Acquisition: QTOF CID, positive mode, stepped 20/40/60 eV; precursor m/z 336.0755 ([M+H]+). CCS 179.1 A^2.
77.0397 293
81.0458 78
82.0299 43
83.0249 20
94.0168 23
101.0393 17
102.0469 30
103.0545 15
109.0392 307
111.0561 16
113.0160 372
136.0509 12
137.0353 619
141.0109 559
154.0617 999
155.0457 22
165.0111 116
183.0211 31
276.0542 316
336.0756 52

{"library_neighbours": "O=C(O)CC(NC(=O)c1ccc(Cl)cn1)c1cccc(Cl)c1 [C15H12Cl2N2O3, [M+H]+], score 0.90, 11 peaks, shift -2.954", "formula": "C15H14ClN3O4", "fragments": "154.0617 C6H8N3O2+, 137.0353 C6H5N2O2+, 113.0160 C6H6Cl+", "smiles": "COc1ccc(C(=O)NC(CC(=O)O)c2cccc(Cl)c2)nn1"}
